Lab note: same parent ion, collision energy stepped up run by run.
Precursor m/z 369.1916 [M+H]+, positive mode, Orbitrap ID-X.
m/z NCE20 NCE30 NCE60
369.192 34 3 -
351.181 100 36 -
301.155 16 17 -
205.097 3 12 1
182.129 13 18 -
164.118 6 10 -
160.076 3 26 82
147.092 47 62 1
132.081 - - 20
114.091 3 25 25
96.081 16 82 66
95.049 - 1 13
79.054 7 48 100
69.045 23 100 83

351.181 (C20H23N4O2+) dominates at low energy and 79.054 (C6H7+) at high energy.
Give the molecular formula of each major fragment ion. 351.181 C20H23N4O2+, 301.155 C17H21N2O3+, 205.097 C11H13N2O2+, 182.129 C9H16N3O+, 160.076 C10H10NO+, 147.092 C9H11N2+, 132.081 C9H10N+, 114.091 C6H12NO+
What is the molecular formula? C20H24N4O3
SMILES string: O=C1CCc2cc(CC(=O)NC3CC(Cn4cccn4)CC3O)ccc2N1
